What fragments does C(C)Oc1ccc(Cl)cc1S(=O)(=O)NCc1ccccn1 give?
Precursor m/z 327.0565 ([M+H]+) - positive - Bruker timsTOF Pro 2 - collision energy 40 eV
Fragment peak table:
strong (>30%): 92.050 [C6H6N+] 107.061 [C6H7N2+] 146.968 [C5H4ClOS+] 174.963 [C6H4ClO2S+]
medium (5-30%): 99.000 [C5H4Cl+] 109.077 [C6H9N2+]
